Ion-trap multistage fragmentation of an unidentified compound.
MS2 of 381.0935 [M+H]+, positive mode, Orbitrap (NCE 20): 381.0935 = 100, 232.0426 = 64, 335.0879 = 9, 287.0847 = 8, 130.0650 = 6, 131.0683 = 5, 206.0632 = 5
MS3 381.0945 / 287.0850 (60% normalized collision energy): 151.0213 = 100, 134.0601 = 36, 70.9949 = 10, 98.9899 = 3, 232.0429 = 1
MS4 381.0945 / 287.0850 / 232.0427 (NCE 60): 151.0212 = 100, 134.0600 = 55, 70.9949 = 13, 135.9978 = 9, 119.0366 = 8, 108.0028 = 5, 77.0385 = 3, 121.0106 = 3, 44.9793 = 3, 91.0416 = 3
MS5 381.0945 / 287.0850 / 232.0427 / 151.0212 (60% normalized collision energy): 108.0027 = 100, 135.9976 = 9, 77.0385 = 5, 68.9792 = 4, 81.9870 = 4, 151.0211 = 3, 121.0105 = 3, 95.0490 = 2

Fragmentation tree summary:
C17H21N2O4S2+, minus C2H6O2S gives C15H15N2O2S+, minus C3H5N gives C12H10NO2S+
{"formula": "C17H20N2O4S2", "class": "Carboxylic acids and derivatives / Amino acids, peptides, and analogues", "smiles": "COc1cccc(-c2nc(C)c(C(=O)NC(CCSC)C(=O)O)s2)c1"}
